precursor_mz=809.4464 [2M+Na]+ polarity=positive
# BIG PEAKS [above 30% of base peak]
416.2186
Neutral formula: C21H27N7O
Instrument: Bruker timsTOF Pro 2
Which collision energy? stepped 20/40/60 eV
CCS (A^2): 278.6
